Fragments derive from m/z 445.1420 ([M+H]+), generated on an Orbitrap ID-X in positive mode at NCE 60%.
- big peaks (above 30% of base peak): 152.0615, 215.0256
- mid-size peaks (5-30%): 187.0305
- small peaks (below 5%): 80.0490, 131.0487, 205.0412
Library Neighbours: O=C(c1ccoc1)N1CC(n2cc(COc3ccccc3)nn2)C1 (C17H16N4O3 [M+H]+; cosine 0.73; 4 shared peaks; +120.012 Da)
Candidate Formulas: C25H21ClN4O2 (-1.3 ppm), C13H24N4O13 (+1.7 ppm), C10H22ClF5N10S (-2.5 ppm), C13H23F2N6O7P (+3.0 ppm), C18H20N8O4S (+4.3 ppm); 138 CHNOPSFCl formulas within 5 ppm
Formula: C25H21ClN4O2
Smiles: O=C(c1ccc(-c2cccc(Cl)c2)cc1)N1CC(n2cc(COc3ccccc3)nn2)C1
